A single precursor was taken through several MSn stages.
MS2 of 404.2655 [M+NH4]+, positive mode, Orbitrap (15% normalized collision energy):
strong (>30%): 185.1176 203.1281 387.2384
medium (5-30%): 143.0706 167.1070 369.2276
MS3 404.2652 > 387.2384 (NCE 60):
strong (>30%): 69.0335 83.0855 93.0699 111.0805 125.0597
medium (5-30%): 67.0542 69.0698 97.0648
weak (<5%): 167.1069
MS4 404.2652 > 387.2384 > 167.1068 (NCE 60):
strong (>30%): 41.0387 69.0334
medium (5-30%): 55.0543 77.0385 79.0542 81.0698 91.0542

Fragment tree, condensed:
C20H38NO7+ -(H3N)-> C20H35O7+ -(C10H20O5)-> C10H15O2+
{"formula": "C20H34O7", "smiles": "CC(O)CC1CCC(C(C)C(=O)OC(C)CC2CCC(C(C)C(=O)O)O2)O1"}
